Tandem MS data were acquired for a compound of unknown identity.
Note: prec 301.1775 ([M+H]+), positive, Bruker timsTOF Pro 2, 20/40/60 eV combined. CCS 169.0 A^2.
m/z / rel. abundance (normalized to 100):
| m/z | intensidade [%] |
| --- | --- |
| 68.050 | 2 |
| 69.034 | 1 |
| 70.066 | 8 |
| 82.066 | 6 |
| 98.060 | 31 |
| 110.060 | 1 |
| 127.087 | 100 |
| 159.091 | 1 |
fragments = 127.087 C6H11N2O+, 98.060 C5H8NO+, 82.066 C5H8N+, 70.066 C4H8N+
diagnostic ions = 70.066 = pyrrolinium (proline/pyrrolidine immonium)
formula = C15H20N6O
smiles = Cc1cccc(C)c1-n1nnnc1CN1CCC(C(N)=O)C1
name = 1-{[1-(2,6-dimethylphenyl)-1H-1,2,3,4-tetrazol-5-yl]methyl}pyrrolidine-3-carboxamide
